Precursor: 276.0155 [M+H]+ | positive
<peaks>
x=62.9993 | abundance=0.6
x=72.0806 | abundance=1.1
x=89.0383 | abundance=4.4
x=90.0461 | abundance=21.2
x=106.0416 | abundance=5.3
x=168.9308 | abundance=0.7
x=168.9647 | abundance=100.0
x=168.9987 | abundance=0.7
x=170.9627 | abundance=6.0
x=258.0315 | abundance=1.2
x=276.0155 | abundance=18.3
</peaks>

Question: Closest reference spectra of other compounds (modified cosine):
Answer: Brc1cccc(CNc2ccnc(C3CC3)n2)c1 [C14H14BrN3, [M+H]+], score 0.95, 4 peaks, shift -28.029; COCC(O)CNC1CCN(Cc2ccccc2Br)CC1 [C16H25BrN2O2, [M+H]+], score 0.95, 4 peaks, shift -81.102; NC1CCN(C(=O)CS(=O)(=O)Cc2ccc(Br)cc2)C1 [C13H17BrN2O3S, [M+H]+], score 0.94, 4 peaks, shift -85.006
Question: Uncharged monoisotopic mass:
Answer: 275.0076
Question: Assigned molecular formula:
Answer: C11H15BrClN
Question: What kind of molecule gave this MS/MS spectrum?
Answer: Phenylmethylamines
Question: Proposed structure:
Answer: CCN(CCCl)Cc1ccccc1Br
Question: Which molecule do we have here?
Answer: DSP 4
Question: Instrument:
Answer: Orbitrap ID-X
Question: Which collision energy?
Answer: NCE 20/30/60 merged
